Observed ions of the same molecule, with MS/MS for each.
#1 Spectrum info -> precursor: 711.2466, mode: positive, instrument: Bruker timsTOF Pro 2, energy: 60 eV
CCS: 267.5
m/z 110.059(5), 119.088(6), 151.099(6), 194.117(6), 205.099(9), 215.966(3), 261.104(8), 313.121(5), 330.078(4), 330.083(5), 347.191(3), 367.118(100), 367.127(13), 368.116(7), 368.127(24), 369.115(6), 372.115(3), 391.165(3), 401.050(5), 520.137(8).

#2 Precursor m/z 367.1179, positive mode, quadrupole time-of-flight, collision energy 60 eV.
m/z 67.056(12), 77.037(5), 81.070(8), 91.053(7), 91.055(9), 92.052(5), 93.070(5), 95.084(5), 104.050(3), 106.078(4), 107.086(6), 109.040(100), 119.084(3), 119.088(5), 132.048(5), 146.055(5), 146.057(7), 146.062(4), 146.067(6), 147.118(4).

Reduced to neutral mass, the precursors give 344.1287 from 711.2466 as [2M+Na]+; 344.1287 from 367.1179 as [M+Na]+.
Which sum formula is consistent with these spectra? C17H17FN4O3
Annotate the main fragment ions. from the [2M+Na]+ precursor, 367.118 C17H17FN4NaO3+, 110.059 C6H8NO+
Proposed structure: Cc1cc(F)ccc1-n1cc(O)c(C(=O)NCc2c(C)noc2C)n1
